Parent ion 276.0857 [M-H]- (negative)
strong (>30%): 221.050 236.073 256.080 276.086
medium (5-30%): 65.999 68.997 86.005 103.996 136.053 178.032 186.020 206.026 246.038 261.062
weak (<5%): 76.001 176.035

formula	C12H14F3NO3
neutral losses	FH (hydrogen fluoride) to 256.080
rdbe	5
smiles	COc1cc(C(=O)NCC(F)(F)F)cc(OC)c1C
instrument	Bruker timsTOF Pro 2
collision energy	stepped 20/40/60 eV
ccs	162.6
